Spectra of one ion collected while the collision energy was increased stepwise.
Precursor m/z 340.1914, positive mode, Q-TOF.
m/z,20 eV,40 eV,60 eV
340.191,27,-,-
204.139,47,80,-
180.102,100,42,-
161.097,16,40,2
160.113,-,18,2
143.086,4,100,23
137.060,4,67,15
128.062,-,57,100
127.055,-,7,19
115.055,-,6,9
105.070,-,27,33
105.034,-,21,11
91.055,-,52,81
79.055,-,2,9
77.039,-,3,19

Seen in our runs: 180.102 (C10H14NO2+) tops the low-energy scan, 128.062 (C10H8+) tops the high-energy scan.
Adduct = [M+H]+
Formula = C21H25NO3
Smiles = COc1cccc2c1OCCN(C(=O)CCC(C)c1ccccc1)C2
